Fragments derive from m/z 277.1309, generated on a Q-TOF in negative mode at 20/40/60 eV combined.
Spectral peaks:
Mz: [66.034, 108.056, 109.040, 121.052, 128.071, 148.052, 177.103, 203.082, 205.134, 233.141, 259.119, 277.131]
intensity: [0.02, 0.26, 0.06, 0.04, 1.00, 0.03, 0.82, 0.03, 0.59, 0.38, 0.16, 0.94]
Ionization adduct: [M-H]-
Neutral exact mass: 278.1379
Any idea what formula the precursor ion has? C13H17N4O3-
What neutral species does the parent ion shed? H2O (water) to 259.119, CO2 (carbon dioxide) to 233.141
Which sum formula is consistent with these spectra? C13H18N4O3
Proposed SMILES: O=C(O)C1CCCCN1C(=O)Cn1cc(C2CC2)nn1
